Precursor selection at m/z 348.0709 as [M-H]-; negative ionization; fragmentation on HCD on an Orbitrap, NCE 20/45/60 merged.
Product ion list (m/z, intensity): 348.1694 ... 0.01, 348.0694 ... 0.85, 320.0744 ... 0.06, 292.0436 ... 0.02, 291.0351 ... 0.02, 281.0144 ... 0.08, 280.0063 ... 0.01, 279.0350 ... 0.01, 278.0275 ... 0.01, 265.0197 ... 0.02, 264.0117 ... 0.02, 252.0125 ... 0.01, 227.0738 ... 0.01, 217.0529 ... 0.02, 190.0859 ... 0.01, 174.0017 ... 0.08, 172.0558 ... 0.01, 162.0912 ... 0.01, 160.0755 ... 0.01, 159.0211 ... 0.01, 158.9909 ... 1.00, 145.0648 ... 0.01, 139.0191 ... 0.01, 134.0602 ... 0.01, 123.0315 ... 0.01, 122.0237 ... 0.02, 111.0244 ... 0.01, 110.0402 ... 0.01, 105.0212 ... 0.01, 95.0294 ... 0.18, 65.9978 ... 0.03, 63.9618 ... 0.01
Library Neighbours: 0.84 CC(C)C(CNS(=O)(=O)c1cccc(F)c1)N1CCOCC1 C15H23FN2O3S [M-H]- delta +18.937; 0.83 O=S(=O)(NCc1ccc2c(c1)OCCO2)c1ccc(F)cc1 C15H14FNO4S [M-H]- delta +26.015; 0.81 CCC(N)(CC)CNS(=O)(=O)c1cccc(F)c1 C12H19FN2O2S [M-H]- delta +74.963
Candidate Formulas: C17H16FNO4S (-0.7 ppm), C20H15NO3S (+2.6 ppm), C18H17F2NS2 (+3.2 ppm); 51 CHNOPSFCl formulas within 5 ppm
Formula: C17H16FNO4S
Rdbe: 10
Smiles: O=S(=O)(Nc1ccc2c(c1)OC1(CCCC1)O2)c1ccc(F)cc1
Name: 4-fluoro-N-(spiro[1,3-benzodioxole-2,1'-cyclopentan]-5-yl)benzenesulfonamide
